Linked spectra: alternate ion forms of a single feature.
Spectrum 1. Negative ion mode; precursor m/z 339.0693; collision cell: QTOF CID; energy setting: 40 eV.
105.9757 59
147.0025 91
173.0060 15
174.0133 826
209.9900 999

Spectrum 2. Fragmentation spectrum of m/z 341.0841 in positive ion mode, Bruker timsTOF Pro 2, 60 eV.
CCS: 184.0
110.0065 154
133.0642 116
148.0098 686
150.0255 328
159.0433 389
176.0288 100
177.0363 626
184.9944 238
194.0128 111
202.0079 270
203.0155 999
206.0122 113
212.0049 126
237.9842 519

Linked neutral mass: 340.0766 from 339.0693 as [M-H]-, 340.0768 from 341.0841 as [M+H]+
{"formula": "C14H17ClN4O2S", "fragments": "from the [M+H]+ precursor, 237.9842 C9H5ClN3OS+; 212.0049 C8H7ClN3S+", "smiles": "CC(NC(=O)Nc1cnc(-c2ccc(Cl)s2)nc1)C(C)(C)O", "name": "1-[2-(5-chlorothiophen-2-yl)pyrimidin-5-yl]-3-[(2S)-3-hydroxy-3-methylbutan-2-yl]urea"}
